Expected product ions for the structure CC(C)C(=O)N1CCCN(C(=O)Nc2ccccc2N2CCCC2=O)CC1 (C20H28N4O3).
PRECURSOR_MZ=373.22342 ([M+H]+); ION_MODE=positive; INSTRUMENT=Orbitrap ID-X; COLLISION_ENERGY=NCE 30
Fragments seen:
large: 171.14936 [C9H19N2O+]	203.08166 [C11H11N2O2+]. medium: 101.10719 [C5H13N2+]	127.08649 [C6H11N2O+]	128.10696 [C7H14NO+]	159.09158 [C10H11N2+]	175.08675 [C10H11N2O+]	286.11091. small: 135.05531 [C7H7N2O+]	147.05568 [C8H7N2O+].
